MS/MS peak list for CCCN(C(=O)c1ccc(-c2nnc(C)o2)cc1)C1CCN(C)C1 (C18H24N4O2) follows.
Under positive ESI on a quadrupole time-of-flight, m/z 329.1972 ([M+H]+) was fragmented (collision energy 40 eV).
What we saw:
major: 187.051. moderate: 159.056 118.029 90.034 84.081. minor: 82.065.
